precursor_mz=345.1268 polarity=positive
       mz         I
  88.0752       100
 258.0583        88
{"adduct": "[M+H]+", "formula": "C18H20N2O3S", "fragments": "258.0583 C14H12NO2S+, 88.0752 C4H10NO+", "neutral_losses": "C4H9NO (morpholine) to 258.0583", "smiles": "Cc1sc(NC(=O)c2ccccc2)c(C(=O)N2CCOCC2)c1C", "instrument": "Orbitrap ID-X", "collision_energy": "NCE 15%"}
